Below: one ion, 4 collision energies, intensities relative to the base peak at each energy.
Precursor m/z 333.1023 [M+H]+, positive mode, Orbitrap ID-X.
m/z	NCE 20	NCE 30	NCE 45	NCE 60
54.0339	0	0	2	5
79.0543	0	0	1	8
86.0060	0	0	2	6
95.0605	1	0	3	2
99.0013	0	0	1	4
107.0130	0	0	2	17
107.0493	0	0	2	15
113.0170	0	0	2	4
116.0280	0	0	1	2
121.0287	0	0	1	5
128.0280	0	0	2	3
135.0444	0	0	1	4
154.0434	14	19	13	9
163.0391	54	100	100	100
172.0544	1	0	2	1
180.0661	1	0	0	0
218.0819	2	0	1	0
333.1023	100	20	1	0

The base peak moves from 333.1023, C15H17N4O3S+, at the lowest energy to 163.0391, C9H7O3+, at the highest.
{"fragments": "163.0391 C9H7O3+; 154.0434 C6H8N3S+; 107.0493 C7H7O+; 107.0130 C6H3O2+", "formula": "C15H16N4O3S", "smiles": "Cc1nnc(N2CC(NC(=O)c3cccc4c3OCCO4)C2)s1"}
